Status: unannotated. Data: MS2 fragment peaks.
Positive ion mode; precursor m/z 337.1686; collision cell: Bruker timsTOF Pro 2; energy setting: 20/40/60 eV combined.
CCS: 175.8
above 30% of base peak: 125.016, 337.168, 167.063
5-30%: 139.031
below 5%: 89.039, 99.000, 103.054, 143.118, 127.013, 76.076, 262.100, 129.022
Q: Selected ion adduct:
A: [M+H]+
Q: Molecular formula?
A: C18H25ClN2O2
Q: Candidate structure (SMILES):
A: CN1CCOC2CN(C(=O)C(C)(C)Cc3cccc(Cl)c3)CC21
